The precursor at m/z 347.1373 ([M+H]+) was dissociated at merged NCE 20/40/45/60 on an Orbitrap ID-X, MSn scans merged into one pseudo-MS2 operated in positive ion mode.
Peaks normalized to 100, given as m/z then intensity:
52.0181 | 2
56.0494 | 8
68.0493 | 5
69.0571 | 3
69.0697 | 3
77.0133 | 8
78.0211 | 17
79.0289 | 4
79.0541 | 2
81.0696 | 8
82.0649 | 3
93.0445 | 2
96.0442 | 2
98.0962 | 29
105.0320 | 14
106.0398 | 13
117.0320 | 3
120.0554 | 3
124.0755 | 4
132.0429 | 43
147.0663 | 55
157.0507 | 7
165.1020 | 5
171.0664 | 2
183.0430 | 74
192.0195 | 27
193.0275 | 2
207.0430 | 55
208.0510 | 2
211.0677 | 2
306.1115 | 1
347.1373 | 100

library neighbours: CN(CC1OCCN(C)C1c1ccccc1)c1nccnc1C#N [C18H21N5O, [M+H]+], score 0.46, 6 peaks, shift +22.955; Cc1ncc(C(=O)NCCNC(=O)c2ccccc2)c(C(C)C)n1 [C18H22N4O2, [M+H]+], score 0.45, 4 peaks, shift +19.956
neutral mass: 346.1309
formula: C16H19ClN6O
precursor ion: C16H20ClN6O+
smiles: CC1CCN(C(=O)CC#N)CC1N(C)c1nc(Cl)nc2[nH]ccc12
